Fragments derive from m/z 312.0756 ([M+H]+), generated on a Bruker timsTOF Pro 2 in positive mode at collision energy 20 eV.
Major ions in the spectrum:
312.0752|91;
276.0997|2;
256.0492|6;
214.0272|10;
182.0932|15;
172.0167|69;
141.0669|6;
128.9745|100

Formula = C13H14ClN3O4
Smiles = CCc1nnc(C2CN(C(=O)c3ccoc3Cl)CCO2)o1
